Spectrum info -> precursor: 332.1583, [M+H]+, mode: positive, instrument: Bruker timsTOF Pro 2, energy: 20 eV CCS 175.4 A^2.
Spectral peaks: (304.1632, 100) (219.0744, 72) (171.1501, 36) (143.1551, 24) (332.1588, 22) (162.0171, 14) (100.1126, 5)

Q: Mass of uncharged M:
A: 331.1508
Q: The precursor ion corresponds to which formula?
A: C15H21F3N3O2+
Q: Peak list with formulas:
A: 304.1632 C14H21F3N3O+, 219.0744 C9H10F3N2O+, 171.1501 C9H19N2O+
Q: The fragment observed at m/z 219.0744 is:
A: C9H10F3N2O+
Q: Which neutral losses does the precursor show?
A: CO (carbon monoxide) to 304.1632
Q: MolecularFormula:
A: C15H20F3N3O2
Q: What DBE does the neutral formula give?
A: 6
Q: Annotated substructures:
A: amide; lactam; trifluoromethyl
Q: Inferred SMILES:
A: C1CNC(=O)C(CC(C)C)N(C(=O)c2c[nH]c(C(F)(F)F)c2)C1
